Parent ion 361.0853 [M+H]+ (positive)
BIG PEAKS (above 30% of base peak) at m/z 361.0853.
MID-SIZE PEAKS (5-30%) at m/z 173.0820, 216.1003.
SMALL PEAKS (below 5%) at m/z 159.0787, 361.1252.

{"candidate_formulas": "C10H22ClN4O4PS (-2.1 ppm), C17H14ClFN4O2 (-2.5 ppm), C10H18F6N2OS2 (+4.3 ppm), C22H13FO4 (-4.9 ppm); 72 CHNOPSFCl formulas within 5 ppm", "formula": "C17H14ClFN4O2", "smiles": "O=C(COc1ccc(F)cc1Cl)NCc1ccc(-n2ccnc2)nc1", "instrument": "Orbitrap ID-X", "collision_energy": "NCE 20"}
